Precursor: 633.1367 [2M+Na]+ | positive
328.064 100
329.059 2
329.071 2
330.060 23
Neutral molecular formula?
C15H13ClFN3O
Instrument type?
Bruker timsTOF Pro 2
CE:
20 eV
CCS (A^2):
252.8
